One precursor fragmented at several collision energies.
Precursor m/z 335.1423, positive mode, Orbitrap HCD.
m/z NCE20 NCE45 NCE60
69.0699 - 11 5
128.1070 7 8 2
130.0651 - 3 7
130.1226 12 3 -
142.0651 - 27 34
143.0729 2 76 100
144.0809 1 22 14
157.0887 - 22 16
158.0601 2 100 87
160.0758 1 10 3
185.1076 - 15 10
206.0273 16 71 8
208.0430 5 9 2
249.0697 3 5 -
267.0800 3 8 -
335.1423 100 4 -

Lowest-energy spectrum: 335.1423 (C17H23N2O3S+) on top. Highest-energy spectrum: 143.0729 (C10H9N+) on top.
adduct	[M+H]+
formula	C17H22N2O3S
smiles	S(=O)(=O)(c1c(C)ccc2ncccc12)N1CCOCC1(C)CC
name	5-[(3-ethyl-3-methylmorpholin-4-yl)sulfonyl]-6-methylquinoline
